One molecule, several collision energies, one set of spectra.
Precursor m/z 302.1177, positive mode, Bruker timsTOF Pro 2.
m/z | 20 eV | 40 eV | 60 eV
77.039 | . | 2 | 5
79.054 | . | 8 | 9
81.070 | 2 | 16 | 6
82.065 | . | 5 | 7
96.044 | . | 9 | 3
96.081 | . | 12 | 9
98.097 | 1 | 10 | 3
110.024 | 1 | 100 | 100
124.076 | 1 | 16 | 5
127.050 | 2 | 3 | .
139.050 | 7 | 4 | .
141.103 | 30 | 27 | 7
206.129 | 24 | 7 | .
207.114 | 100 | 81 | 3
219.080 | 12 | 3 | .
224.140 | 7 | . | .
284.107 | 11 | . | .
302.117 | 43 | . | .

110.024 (C5H4NO2+) becomes the base peak at high energy, while 207.114 (C11H15N2O2+) holds that role at low energy.
{"adduct": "[M+H]+", "fragments": "284.107 C12H18N3O3S+; 219.080 C8H15N2O3S+; 207.114 C11H15N2O2+; 206.129 C11H16N3O+; 141.103 C7H13N2O+; 124.076 C7H10NO+; 110.024 C5H4NO2+; 98.097 C6H12N+", "formula": "C12H19N3O4S", "smiles": "C(=O)(c1cc(C)on1)N1CCCCC1CNS(C)(=O)=O"}
